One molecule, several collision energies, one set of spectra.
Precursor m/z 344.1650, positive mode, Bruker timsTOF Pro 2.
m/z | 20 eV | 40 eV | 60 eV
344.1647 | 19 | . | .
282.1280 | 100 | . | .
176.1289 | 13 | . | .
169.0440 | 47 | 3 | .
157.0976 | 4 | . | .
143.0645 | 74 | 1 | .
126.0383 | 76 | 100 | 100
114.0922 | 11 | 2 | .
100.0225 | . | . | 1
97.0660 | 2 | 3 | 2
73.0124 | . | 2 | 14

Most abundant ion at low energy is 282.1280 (C13H20N3O2S+); at high energy it is 126.0383 (C6H8NS+).
{"adduct": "[M+H]+", "fragments": "282.1280 C13H20N3O2S+, 176.1289 C8H18NO3+, 169.0440 C7H9N2OS+, 143.0645 C6H11N2S+, 126.0383 C6H8NS+, 114.0922 C6H12NO+", "formula": "C15H25N3O4S", "smiles": "Cc1cnc(C(C)NC(=O)NCC2(OCCO)CCOCC2)s1"}
